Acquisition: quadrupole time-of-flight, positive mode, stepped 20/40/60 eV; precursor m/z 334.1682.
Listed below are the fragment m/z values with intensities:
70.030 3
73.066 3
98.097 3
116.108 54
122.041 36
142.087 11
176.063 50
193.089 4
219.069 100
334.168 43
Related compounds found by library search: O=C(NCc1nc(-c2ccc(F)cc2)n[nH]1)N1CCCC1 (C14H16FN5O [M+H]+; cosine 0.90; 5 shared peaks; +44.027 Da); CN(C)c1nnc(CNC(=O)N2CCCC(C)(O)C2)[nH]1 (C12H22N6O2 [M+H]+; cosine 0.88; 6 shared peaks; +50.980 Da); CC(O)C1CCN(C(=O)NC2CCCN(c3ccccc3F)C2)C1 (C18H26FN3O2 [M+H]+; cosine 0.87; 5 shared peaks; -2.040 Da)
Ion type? [M+H]+
Elemental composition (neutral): C16H20FN5O2
Peak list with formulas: 219.069 C10H8FN4O+; 193.089 C9H10FN4+; 176.063 C9H7FN3+; 142.087 C7H12NO2+; 116.108 C6H14NO+; 98.097 C6H12N+
Groups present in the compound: urea; benzene ring; morpholine; aryl fluoride
Molecular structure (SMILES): CC1(C)CN(C(=O)NCc2nc(-c3ccc(F)cc3)n[nH]2)CCO1
